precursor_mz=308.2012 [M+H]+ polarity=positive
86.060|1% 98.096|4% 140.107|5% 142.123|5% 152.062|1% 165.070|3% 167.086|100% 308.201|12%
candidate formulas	C13H27ClFN5 (+0.1 ppm), C21H25NO (+1.0 ppm), C13H29N3O3S (+3.1 ppm); 6 CHNOPSFCl formulas within 5 ppm
formula	C21H25NO
fragments	167.086 C13H11+, 142.123 C8H16NO+, 140.107 C8H14NO+, 98.096 C6H12N+
rdbe	10
class	Benzenoids > Benzene and substituted derivatives > Diphenylmethanes
smiles	c1ccc(C(OC2CC3CCC(C2)N3C)c2ccccc2)cc1
name	benztropine
instrument	Orbitrap ID-X
collision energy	NCE 45%
